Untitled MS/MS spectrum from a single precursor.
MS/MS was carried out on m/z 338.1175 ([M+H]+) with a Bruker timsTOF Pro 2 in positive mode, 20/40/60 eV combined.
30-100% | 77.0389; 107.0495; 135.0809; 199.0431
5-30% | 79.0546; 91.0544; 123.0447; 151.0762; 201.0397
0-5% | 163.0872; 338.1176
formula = C15H19N3O4S
name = N-[(3-cyclopropyl-1,2,4-oxadiazol-5-yl)methyl]-4-ethoxy-2-methylbenzene-1-sulfonamide
smiles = CCOc1ccc(S(=O)(=O)NCc2nc(C3CC3)no2)c(C)c1
